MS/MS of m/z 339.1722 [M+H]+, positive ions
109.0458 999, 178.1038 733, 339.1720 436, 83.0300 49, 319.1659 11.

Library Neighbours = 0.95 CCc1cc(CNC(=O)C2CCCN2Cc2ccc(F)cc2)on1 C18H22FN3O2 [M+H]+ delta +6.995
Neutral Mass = 338.1642
Formula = C17H23FN2O4
Groups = ester; amide; methoxy; tertiary amine; benzene ring; pyrrolidine; aryl fluoride
Smiles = COC(=O)C(CNC(=O)C1CCCN1Cc1ccc(F)cc1)OC
Instrument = Bruker timsTOF Pro 2
Collision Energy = 20/40/60 eV combined
Ccs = 177.1
